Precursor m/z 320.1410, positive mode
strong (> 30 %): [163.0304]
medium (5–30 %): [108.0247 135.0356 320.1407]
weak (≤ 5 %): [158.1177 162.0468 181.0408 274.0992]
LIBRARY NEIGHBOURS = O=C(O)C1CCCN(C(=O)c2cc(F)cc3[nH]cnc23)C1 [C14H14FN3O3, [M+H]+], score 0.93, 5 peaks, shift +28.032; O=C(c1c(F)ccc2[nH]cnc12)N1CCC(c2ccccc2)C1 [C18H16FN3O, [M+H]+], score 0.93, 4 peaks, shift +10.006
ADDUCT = [M+H]+
NEUTRAL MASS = 319.1332
FORMULA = C16H18FN3O3
GROUPS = ester; amide; benzene ring; piperidine; imidazole; aryl fluoride
SMILES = CCOC(=O)C1CCCN(C(=O)c2c(F)ccc3[nH]cnc23)C1
INSTRUMENT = Bruker timsTOF Pro 2
COLLISION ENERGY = 20/40/60 eV combined
CCS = 171.2
